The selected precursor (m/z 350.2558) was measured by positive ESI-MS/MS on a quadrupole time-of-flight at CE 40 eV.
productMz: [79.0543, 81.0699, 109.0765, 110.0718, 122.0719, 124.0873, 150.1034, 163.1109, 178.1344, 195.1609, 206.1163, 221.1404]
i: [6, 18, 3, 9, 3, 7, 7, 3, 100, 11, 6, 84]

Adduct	[M+H]+
Candidate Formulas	C15H32FN5O3 (-1.1 ppm), C18H31N5O2 (+2.1 ppm), C13H32ClN9 (+4.6 ppm), C15H35N5O2S (-7.5 ppm), C13H29F2N9 (-8.2 ppm); 12 CHNOPSFCl formulas within 10 ppm
Formula	C18H31N5O2
Rdbe	6
Groups	methoxy, urea, piperidine, pyrazole
Name	1-[1-(1,3-dimethyl-1H-pyrazol-5-yl)piperidin-3-yl]-3-{[1-(methoxymethyl)cyclobutyl]methyl}urea
Smiles	COCC1(CNC(=O)NC2CCCN(c3cc(C)nn3C)C2)CCC1
